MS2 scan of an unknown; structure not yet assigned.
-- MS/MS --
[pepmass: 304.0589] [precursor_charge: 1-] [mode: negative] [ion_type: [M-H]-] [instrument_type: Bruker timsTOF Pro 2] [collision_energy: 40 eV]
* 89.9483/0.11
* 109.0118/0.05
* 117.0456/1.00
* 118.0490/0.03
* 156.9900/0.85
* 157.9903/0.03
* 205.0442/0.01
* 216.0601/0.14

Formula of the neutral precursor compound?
C14H15N3OS2
SMILES:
CC(Sc1nnc(C2CC2)s1)C(=O)Nc1ccccc1
